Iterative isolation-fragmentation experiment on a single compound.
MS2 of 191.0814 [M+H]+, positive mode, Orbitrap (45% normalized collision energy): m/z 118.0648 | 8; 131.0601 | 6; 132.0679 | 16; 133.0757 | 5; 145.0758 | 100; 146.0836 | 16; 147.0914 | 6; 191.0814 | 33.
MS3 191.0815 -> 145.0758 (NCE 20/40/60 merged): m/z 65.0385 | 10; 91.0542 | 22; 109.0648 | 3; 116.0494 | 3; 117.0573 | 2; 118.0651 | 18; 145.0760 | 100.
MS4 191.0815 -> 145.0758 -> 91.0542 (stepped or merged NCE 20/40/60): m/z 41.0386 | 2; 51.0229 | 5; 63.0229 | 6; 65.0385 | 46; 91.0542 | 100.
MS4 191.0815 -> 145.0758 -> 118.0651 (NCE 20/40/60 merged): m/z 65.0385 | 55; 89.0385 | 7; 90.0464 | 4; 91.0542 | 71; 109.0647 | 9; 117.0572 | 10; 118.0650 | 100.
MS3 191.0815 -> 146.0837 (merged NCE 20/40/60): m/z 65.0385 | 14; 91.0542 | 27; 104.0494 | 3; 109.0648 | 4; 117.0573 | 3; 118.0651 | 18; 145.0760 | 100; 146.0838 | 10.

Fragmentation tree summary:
C10H11N2O2+ -(CH2O2)-> C9H9N2+ -(C2H2N2)-> C7H7+
C10H11N2O2+ -(CH2O2)-> C9H9N2+ -(CHN)-> C8H8N+
C10H11N2O2+ -(CHO2)-> C9H10N2+
FORMULA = C10H10N2O2
SMILES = Cc1ccc2c(c1)ncn2CC(=O)O
